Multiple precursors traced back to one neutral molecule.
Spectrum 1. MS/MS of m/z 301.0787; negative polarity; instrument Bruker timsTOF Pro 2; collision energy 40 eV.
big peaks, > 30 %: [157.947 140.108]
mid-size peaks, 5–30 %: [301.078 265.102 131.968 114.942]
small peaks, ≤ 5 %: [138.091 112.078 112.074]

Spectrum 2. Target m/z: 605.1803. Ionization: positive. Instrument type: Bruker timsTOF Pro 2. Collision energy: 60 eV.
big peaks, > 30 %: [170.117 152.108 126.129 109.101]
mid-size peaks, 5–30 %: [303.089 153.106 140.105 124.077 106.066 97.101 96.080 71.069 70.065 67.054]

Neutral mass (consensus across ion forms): 302.0860 from 301.0787 as [M-H]-, 302.0865 from 605.1803 as [2M+H]+
Q: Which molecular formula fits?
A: C13H19ClN2O2S
Q: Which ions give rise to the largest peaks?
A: from the [2M+H]+ precursor, 170.117 C9H16NO2+; 152.108 C9H14NO+; 126.129 C8H16N+; 109.101 C8H13+; 96.080 C6H10N+
Q: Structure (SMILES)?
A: O=C(Nc1ccsc1Cl)N1CCCC(CCO)CC1
